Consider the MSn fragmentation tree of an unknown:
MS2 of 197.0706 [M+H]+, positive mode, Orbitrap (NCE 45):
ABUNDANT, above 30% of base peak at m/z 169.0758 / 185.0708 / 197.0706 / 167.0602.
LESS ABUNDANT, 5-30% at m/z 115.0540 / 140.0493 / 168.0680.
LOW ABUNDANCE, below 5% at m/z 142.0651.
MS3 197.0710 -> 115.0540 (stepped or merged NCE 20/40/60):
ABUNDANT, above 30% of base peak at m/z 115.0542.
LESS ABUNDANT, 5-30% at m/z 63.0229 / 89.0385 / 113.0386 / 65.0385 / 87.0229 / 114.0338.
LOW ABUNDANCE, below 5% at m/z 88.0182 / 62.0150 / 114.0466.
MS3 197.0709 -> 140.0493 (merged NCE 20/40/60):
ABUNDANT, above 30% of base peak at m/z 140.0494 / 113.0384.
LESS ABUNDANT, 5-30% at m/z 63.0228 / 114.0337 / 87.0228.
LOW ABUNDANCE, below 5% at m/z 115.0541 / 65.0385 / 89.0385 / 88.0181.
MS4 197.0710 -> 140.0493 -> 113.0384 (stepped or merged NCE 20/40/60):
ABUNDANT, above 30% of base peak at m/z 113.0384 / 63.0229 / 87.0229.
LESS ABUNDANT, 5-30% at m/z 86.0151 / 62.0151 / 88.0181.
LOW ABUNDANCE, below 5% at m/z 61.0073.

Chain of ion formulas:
C12H9N2O+ -(C2H3NO)-> C10H6N+ -(CHN)-> C9H5+
FORMULA: C12H8N2O
CLASS: Harmala alkaloids
NAME: 9H-pyrido[3,4-b]indole-1-carbaldehyde
SMILES: O=Cc1nccc2c1[nH]c1ccccc12
